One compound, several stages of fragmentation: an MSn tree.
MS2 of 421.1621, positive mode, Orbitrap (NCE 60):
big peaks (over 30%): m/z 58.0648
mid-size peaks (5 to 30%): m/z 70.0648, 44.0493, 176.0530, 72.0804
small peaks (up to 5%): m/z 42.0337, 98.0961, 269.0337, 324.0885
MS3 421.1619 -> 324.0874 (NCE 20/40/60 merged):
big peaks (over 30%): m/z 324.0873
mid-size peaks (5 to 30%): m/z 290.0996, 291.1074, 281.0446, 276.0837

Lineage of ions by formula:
C21H29N2O3S2+ -(C2H11NO3)-> C19H18NS2+
Q: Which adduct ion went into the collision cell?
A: [M+H]+
Q: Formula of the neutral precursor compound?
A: C21H28N2O3S2
Q: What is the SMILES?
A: N1(C)CCC(O)(c2ccsc2C(=O)c2sccc2C2(O)CCN(C)CC2)CC1
